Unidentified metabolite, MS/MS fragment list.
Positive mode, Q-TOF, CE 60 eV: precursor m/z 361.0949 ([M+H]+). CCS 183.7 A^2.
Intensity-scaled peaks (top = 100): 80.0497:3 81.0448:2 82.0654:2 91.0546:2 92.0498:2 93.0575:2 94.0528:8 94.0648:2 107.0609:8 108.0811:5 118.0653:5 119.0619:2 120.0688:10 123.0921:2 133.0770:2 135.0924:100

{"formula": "C14H15F3N4O2S", "smiles": "O=S(=O)(NCc1cn2c(n1)CCCC2)c1ccc(C(F)(F)F)nc1"}
